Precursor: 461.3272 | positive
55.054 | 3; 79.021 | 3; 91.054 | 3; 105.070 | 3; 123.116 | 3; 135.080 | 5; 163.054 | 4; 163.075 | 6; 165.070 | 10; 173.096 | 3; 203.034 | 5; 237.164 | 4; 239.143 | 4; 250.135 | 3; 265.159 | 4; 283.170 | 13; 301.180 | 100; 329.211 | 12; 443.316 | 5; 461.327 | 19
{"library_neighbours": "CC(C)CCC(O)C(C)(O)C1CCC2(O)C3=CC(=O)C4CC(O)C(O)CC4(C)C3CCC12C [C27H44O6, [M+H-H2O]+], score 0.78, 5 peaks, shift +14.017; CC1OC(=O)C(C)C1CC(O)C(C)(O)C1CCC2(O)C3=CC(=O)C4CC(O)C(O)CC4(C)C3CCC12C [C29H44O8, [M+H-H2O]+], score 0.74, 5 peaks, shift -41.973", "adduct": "[M+H-H2O]+", "formula": "C28H46O6", "fragments": "329.211 C21H29O3+; 301.180 C19H25O3+; 283.170 C19H23O2+", "class": "Lipids and lipid-like molecules > Steroids and steroid derivatives > Bile acids, alcohols and derivatives", "smiles": "OC1CC2C(=O)C=C3C(CCC4(C)C(C(C)(O)C(O)CC(C)C(C)C)CCC34O)C2(C)CC1O", "reported_from": "Polyporus umbellatus", "instrument": "Orbitrap ID-X, MSn scans merged into one pseudo-MS2", "collision_energy": "NCE 20/30/40/60 merged"}
